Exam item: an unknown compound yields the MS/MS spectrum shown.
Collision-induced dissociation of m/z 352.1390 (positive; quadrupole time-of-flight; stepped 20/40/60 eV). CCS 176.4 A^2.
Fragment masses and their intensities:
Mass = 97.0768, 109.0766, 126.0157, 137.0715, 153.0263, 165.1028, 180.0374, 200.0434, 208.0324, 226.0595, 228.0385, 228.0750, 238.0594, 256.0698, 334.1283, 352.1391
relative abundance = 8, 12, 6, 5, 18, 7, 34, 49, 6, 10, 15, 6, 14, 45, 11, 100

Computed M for [M+H]+: 352.1390 - 1.0073 = 351.1317
formula_candidates=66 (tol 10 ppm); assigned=C16H16F3N5O; error=+2.9 ppm; rdbe=10
Observed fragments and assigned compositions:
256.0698 C11H9F3N3O+, loss of C5H8N2
238.0594 C11H7F3N3+, loss of C5H10N2O
228.0385 C9H5F3N3O+, loss of C7H12N2
200.0434 C8H5F3N3+, loss of C8H12N2O
153.0263 C7H3F2N2+, loss of C9H14FN3O
These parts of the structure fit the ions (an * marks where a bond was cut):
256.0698 *C1OCCC1Nc1nc(C(F)(F)F)ccc1C#N
200.0434 *C(*)Nc1nc(C(F)(F)F)ccc1C#N
Answer: C16H16F3N5O, Cc1c(C2OCCC2Nc2nc(C(F)(F)F)ccc2C#N)cnn1C
Closely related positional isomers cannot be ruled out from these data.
